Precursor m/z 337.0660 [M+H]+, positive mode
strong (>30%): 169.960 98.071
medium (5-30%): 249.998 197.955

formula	C14H17BrN4O
fragments	197.955 C7H5BrNO+, 169.960 C6H5BrN+, 98.071 C4H8N3+
smiles	Cc1nc(C)n(CC(C)C(=O)Nc2ccc(Br)cc2)n1
instrument	Orbitrap ID-X
collision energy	NCE 60%
